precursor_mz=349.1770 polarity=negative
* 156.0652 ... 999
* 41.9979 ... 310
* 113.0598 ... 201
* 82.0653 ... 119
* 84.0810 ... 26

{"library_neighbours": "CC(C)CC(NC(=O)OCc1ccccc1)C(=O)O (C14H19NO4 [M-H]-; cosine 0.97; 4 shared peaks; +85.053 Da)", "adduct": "[M-H]-", "neutral_mass": "350.1842", "formula": "C18H26N2O5", "precursor_ion": "C18H25N2O5-", "fragments": "41.9979 CNO-", "smiles": "C1c2cc(OC)c(OC)cc2CCN1C(=O)NC(CC(C)C)C(=O)O", "name": "N-[(6,7-dimethoxy-3,4-dihydroisoquinolin-2(1H)-yl)carbonyl]-L-leucine", "instrument": "Orbitrap ID-X", "collision_energy": "NCE 30%"}
